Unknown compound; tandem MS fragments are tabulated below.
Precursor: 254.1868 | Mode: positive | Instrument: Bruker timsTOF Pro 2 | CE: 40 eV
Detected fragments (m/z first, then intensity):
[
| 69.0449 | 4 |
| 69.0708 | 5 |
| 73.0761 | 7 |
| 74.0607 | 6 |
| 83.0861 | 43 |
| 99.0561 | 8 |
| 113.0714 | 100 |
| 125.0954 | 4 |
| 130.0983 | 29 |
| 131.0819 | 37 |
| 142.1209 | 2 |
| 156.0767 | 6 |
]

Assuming [M+H]+, subtracting the adduct gives 254.1868 - 1.0073 = 253.1795 Da for the neutral.
3 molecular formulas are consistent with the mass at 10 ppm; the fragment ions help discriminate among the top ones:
C13H23N3O2 +2.0 ppm, 99%
C10H24FN3O3 -2.6 ppm, 5%
C8H24ClN7 +5.3 ppm, 5%
Only C13H23N3O2 explains m/z 130.0983, assigning it to C5H12N3O+; C8H24ClN7 does not.
Top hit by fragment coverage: C13H23N3O2 [+2.0 ppm, RDBE 4]
Major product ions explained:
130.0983 C5H12N3O+, loss of C8H12O
113.0714 C5H9N2O+, loss of C8H15NO
99.0561 C4H7N2O+, loss of C9H17NO
83.0861 C6H11+, loss of C7H13N3O2
73.0761 C3H9N2+, loss of C10H15NO2
All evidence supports C13H23N3O2 with the connectivity CNC(=O)NC1CN(C(=O)CC(C)(C)C2CC2)C1.
